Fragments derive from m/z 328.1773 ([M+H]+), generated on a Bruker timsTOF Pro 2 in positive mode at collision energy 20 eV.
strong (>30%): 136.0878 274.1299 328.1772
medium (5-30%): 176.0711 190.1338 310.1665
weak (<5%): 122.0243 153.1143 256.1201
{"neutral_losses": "H2O (water) to 310.1665", "formula": "C17H21N5O2", "smiles": "O=C(NCCc1nnc2n1CCC2)c1ccc(OCC2CC2)nc1"}
